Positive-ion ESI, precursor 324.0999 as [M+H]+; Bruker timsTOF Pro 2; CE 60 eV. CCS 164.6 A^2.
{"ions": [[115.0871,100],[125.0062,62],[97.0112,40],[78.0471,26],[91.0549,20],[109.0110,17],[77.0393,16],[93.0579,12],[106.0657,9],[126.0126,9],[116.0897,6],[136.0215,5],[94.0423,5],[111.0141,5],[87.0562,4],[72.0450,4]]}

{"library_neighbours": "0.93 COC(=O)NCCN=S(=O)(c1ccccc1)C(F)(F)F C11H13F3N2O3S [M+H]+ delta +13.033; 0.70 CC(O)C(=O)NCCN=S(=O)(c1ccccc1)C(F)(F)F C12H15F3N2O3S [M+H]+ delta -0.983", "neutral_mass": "323.0915", "formula": "C12H16F3N3O2S", "precursor_ion": "C12H17F3N3O2S+", "smiles": "c1(S(=O)(=NCCNC(=O)NCC)C(F)(F)F)ccccc1"}
